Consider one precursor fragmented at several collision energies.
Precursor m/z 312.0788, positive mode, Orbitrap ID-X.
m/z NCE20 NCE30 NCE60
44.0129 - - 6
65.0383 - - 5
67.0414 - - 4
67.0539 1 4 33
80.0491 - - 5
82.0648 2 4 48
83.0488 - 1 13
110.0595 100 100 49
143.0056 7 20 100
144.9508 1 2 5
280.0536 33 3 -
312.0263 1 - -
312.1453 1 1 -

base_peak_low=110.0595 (C6H8NO+); base_peak_high=143.0056 (C7H5ClF+)
{"adduct": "[M+H]+", "fragments": "280.0536 C14H12ClFNO2+, 143.0056 C7H5ClF+, 110.0595 C6H8NO+, 83.0488 C5H7O+, 82.0648 C5H8N+, 67.0539 C5H7+", "formula": "C15H15ClFNO3", "smiles": "COC(CNC(=O)Cc1c(F)cccc1Cl)c1ccco1"}
